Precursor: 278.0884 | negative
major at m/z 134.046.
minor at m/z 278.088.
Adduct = [M-H]-
Neutral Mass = 279.0968
Formula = C11H13N5O4
Class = Organoheterocyclic compounds > Imidazopyrimidines
Smiles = C=C1OC(CO)(n2cnc3c(N)ncnc32)C(O)C1O
Name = decoyinine
Reported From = Streptomyces angustmyceticus
Instrument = Orbitrap ID-X
Collision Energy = NCE 15%
